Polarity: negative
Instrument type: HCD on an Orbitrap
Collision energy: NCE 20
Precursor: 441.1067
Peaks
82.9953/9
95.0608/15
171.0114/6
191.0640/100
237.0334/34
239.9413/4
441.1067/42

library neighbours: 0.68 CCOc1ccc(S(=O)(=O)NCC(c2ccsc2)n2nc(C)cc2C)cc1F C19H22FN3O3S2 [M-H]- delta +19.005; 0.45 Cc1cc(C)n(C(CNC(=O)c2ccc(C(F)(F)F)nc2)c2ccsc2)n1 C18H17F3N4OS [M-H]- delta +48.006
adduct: [M-H]-
candidate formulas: C21H22N4O3S2 (+1.5 ppm), C11H20F6N8S2 (-3.8 ppm), C30H19O2P (+3.9 ppm), C11H21ClFN10O4P (-4.0 ppm), C28H23ClOS (-4.2 ppm); 163 CHNOPSFCl formulas within 5 ppm
formula: C21H22N4O3S2
fragments: 237.0334 C10H9N2O3S-, 191.0640 C10H11N2S-, 95.0608 C5H7N2-
smiles: c1cc(S(=O)(=O)NCC(c2cccs2)n2nc(C)cc2C)ccc1-c1coc(C)n1
